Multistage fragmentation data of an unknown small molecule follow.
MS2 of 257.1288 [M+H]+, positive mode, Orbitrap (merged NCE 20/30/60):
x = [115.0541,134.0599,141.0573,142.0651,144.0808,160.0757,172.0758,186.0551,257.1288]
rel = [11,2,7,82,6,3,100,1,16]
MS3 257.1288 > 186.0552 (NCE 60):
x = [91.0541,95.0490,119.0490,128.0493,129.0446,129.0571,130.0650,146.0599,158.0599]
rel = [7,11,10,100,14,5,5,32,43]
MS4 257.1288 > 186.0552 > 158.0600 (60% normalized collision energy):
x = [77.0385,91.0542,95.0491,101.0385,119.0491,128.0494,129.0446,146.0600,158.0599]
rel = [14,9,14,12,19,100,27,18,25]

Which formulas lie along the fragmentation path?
C15H17N2O2+ -(C4H9N)-> C11H8NO2+ -(CO)-> C10H8NO+
So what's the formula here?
C15H16N2O2
Please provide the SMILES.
COc1ccc2cccnc2c1CNC(=O)C1CC1
